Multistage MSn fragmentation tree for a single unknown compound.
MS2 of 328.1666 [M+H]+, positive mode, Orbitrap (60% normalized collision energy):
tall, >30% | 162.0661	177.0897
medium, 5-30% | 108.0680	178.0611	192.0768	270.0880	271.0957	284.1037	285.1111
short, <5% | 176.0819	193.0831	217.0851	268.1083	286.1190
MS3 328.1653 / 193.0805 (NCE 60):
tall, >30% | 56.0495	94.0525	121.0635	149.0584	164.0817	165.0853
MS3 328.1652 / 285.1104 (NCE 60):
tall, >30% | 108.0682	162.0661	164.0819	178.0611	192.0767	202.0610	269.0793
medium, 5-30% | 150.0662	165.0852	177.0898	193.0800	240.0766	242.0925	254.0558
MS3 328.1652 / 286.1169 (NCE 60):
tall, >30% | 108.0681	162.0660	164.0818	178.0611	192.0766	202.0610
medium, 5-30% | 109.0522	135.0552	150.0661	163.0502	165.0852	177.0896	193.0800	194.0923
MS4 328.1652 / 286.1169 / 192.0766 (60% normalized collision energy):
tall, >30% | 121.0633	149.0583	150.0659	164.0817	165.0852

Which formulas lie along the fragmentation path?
C18H22N3O3+, minus C3H7 gives C15H15N3O3+
C18H22N3O3+, minus C3H6 gives C15H16N3O3+, minus C6H6O gives C9H10N3O2+
FORMULA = C18H21N3O3
SMILES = c1ccc(Oc2cc3c(cc2N)n(C)c(=O)n3C)cc1OCCC
